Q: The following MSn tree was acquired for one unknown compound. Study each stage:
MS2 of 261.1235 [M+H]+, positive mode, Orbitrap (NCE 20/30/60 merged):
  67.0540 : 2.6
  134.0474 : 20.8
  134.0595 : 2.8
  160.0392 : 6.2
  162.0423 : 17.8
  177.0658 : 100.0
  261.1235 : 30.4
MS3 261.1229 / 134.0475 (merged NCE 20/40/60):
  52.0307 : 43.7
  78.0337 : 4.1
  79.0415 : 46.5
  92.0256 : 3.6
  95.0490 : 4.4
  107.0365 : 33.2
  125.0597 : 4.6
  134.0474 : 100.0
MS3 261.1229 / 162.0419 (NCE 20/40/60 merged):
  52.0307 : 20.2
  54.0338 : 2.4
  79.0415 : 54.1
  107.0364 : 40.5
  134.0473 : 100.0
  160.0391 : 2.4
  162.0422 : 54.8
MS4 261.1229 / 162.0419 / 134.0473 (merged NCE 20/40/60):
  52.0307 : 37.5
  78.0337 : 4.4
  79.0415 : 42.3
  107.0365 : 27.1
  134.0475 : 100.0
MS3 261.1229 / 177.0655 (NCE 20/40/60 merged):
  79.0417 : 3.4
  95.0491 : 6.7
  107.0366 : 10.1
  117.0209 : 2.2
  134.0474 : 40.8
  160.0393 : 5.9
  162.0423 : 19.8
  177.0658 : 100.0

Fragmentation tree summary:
C14H17N2O3+, minus C7H11O2 gives C7H6N2O+
C14H17N2O3+, minus C6H11O gives C8H6N2O2+, minus CO gives C7H6N2O+
C14H17N2O3+, minus C5H8O gives C9H9N2O2+
Best-fit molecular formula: C14H16N2O3
What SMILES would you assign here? COc1ccc2c(=O)n(CC3(O)CCC3)cnc2c1
